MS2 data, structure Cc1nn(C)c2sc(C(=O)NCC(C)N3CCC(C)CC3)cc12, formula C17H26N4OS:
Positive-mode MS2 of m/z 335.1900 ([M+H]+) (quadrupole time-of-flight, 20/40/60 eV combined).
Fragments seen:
Moderate, 5-30%: 110.0066
Intense, 30-100%: 179.0280, 236.0861, 335.1907
Ion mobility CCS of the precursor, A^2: 186.0
